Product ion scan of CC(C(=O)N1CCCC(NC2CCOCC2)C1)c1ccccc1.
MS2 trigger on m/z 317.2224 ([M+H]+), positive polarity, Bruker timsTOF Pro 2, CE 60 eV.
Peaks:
77.0386 16
79.0543 15
82.0654 3
84.0808 88
103.0546 13
105.0702 100
Ion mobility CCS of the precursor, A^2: 178.5
